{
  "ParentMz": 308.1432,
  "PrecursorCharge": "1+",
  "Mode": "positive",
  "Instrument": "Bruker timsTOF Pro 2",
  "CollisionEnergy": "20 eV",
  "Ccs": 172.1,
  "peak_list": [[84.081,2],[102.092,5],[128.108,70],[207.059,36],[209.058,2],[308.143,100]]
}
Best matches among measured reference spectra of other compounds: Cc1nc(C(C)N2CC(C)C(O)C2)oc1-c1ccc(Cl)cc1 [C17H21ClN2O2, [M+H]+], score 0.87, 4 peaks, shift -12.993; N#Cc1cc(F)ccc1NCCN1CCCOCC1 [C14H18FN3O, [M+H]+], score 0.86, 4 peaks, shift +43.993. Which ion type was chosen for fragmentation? [M+H]+. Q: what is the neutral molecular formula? C15H21N3O2S. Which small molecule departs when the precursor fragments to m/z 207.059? C5H11NO. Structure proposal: Cc1sc2nc(C(C)N3CCCC(O)C3)[nH]c(=O)c2c1C. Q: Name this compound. 2-[1-(3-hydroxypiperidin-1-yl)ethyl]-5,6-dimethyl-3H,4H-thieno[2,3-d]pyrimidin-4-one.
